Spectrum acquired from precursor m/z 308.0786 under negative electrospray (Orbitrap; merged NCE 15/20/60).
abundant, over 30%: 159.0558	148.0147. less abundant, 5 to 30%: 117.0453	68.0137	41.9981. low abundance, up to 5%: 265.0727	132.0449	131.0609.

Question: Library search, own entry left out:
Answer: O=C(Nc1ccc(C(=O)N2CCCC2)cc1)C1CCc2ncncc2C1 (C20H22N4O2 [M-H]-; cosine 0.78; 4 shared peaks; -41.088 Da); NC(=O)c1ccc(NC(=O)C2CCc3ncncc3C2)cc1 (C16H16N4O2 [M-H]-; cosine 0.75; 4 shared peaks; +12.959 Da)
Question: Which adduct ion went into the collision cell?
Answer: [M-H]-
Question: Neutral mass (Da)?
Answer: 309.0862
Question: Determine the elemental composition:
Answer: C15H11N5O3
Question: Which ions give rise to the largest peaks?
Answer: 159.0558 C9H7N2O-, 148.0147 C6H2N3O2-, 68.0137 C3H2NO-, 41.9981 CNO-
Question: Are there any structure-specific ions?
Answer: 41.9981 = cyanate
Question: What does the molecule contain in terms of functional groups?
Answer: amide; benzene ring
Question: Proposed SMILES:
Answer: NC(=O)c1nccnc1C(=O)Nc1cccc(-c2ncco2)c1
